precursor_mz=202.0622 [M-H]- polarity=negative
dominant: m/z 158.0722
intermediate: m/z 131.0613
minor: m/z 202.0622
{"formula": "C10H9N3O2", "smiles": "Cn1cc(-c2cncc(C(=O)O)c2)cn1", "name": "5-(1-methyl-1H-pyrazol-4-yl)pyridine-3-carboxylic acid", "instrument": "Orbitrap ID-X", "collision_energy": "NCE 30%"}
